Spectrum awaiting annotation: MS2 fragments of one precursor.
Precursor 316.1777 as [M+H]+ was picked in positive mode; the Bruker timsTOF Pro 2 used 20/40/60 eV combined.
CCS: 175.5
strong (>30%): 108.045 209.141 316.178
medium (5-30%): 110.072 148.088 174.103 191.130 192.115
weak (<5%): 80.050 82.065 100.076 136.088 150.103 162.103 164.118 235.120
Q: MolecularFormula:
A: C16H21N5O2
Q: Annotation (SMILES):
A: Cc1c[nH]cc1C(=O)NCC1CCC(c2nc(C3CC3)n[nH]2)O1
Q: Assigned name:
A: N-{[(2R,5S)-5-(3-cyclopropyl-1H-1,2,4-triazol-5-yl)oxolan-2-yl]methyl}-4-methyl-1H-pyrrole-3-carboxamide
